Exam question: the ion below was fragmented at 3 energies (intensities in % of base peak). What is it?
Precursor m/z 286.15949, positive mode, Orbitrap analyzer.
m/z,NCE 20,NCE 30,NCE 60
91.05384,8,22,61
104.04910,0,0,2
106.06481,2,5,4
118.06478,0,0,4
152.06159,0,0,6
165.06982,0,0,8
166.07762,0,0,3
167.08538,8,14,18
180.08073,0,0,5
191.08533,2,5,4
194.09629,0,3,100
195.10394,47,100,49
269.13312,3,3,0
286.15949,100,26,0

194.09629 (C14H12N+) becomes the base peak at high energy, while 286.15949 (C21H20N+) holds that role at low energy.
- Adduct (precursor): [M+H-H2O]+
- Peak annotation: 195.10394 C14H13N+; 194.09629 C14H12N+; 167.08538 C13H11+; 91.05384 C7H7+
- Based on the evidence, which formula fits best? C21H21NO
- SMILES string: NC(Cc1ccccc1)C(O)(c1ccccc1)c1ccccc1
